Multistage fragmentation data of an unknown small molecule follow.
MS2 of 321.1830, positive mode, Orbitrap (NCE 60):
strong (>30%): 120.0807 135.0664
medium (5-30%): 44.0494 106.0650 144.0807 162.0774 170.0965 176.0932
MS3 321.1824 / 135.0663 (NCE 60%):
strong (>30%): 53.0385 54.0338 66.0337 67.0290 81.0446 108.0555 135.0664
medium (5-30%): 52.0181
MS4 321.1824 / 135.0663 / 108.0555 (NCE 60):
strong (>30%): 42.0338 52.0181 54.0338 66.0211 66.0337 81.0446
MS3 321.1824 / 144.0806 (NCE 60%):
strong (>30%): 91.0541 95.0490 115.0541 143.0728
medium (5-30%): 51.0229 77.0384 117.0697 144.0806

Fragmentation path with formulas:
C18H21N6+, minus C12H14N2 gives C6H7N4+, minus CHN gives C5H6N3+
C18H21N6+, minus C8H11N5 gives C10H10N+
Selected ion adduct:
[M+H]+
What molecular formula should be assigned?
C18H20N6
SMILES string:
Cn1ncc2c(N3CC4CN(c5ccccc5)CC4C3)ncnc21
